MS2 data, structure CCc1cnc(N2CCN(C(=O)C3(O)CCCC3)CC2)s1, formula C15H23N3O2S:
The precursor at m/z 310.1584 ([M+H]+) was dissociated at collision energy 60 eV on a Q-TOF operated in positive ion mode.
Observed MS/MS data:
85.065 107
86.006 53
87.027 123
95.050 97
102.038 48
113.017 41
113.030 71
114.037 60
128.054 177
129.050 161
138.025 62
139.033 109
140.041 314
141.048 154
153.049 75
155.064 999
166.056 43
167.064 39
181.079 70
198.107 100
